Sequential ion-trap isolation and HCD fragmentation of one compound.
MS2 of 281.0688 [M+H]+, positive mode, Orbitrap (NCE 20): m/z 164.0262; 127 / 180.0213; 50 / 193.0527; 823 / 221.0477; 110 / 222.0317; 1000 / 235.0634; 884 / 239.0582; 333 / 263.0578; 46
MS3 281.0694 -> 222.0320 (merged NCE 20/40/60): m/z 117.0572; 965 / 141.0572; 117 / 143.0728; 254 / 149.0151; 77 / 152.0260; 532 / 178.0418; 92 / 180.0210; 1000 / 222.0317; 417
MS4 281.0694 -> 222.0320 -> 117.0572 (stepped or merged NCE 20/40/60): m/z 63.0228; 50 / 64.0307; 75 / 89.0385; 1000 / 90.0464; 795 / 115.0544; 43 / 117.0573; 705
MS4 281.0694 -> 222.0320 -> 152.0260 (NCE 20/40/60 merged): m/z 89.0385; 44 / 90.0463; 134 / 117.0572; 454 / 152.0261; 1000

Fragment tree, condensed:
C13H14ClN2O3+ -(C2H5NO)-> C11H9ClNO2+ -(C3H2ClO2)-> C8H7N+
C13H14ClN2O3+ -(C2H5NO)-> C11H9ClNO2+ -(C3H2O2)-> C8H7ClN+
Which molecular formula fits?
C13H13ClN2O3
2D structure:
C(=O)(O)C(Cc1c[nH]c2c(Cl)cccc12)NC(C)=O
